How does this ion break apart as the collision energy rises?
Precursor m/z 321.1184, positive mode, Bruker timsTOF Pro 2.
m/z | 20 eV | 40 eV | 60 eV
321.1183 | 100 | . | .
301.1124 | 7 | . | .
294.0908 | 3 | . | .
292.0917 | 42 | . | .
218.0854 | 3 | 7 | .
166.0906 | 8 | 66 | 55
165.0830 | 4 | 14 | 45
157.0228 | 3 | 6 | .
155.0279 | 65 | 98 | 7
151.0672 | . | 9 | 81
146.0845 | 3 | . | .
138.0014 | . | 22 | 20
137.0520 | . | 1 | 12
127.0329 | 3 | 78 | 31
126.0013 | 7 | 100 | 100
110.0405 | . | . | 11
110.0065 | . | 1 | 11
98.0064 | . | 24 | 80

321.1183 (C15H18FN4OS+) dominates at low energy and 126.0013 (C5H4NOS+) at high energy.
Precursor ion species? [M+H]+
Fragment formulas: 292.0917 C14H15FN3OS+; 166.0906 C9H11FN2+; 165.0830 C9H10FN2+; 155.0279 C6H7N2OS+; 151.0672 C8H8FN2+; 138.0014 C6H4NOS+; 137.0520 C7H6FN2+; 127.0329 C5H7N2S+
Which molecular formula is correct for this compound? C15H17FN4OS
Candidate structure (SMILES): C(N)Cc1nc(C(=O)N2CCN(C)c3cc(F)ccc32)cs1
Name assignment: 2-[4-(6-fluoro-4-methyl-1,2,3,4-tetrahydroquinoxaline-1-carbonyl)-1,3-thiazol-2-yl]ethan-1-amine
